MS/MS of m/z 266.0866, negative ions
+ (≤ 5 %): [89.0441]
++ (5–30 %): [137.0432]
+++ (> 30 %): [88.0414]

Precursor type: [M-H]-. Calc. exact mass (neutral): 267.0929. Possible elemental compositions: C10H18FNO4S (-0.7 ppm), C9H16F2N3O2P (-3.5 ppm), C13H17NO3S (+3.6 ppm), C10H16ClF2N3O (-4.2 ppm), C14H10FN5 (+6.9 ppm); 18 CHNOPSFCl formulas within 10 ppm. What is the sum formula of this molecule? C13H17NO3S. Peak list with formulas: 137.0432 C8H9S-, 88.0414 C3H6NO2-. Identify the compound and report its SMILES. Cc1ccc(SCC(=O)NC(C)C(=O)O)c(C)c1. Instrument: Bruker timsTOF Pro 2. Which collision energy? 40 eV. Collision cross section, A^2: 163.6.
